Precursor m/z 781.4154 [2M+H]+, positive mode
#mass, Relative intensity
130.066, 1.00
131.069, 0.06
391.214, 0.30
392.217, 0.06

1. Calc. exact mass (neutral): 390.2056
2. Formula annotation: C23H26N4O2
3. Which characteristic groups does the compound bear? amide, tertiary amine, benzene ring, indole
4. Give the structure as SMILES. CCN(CC(=O)Nc1cccc(C(=O)NC2CC2)c1)Cc1ccc2[nH]ccc2c1
5. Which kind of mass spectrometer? Bruker timsTOF Pro 2
6. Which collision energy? 40 eV
7. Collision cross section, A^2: 274.6
